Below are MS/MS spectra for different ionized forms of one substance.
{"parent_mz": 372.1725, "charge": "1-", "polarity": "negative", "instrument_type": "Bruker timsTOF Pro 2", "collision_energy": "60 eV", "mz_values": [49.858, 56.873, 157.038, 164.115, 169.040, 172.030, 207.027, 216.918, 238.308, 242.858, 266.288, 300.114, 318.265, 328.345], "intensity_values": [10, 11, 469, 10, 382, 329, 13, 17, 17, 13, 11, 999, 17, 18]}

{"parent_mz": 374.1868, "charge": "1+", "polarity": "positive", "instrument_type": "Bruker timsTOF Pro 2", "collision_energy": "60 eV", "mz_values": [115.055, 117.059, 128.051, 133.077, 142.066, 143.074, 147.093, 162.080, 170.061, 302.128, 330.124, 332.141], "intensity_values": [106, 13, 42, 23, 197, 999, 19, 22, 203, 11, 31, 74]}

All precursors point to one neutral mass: 373.1798 from 372.1725 as [M-H]-; 373.1795 from 374.1868 as [M+H]+.
Question: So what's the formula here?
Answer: C23H23N3O2
Question: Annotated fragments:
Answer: from the [M+H]+ precursor, 332.141 C20H18N3O2+; 170.061 C11H8NO+; 143.074 C10H9N+; 142.066 C10H8N+; 115.055 C9H7+
Question: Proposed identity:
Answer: 2-methyl-N-(2-oxo-1-propyl-1,2,3,4-tetrahydroquinolin-6-yl)quinoline-6-carboxamide
Question: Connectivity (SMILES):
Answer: CCCN1C(=O)CCc2cc(NC(=O)c3ccc4nc(C)ccc4c3)ccc21
